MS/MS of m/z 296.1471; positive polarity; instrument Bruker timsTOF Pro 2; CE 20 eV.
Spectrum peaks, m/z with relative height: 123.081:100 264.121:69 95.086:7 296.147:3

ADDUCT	[M+H]+
FORMULA	C13H20F3NO3
GROUPS	ester; amide; methoxy; trifluoromethyl
SMILES	COC(=O)C1CCCCCC1NC(=O)CCC(F)(F)F
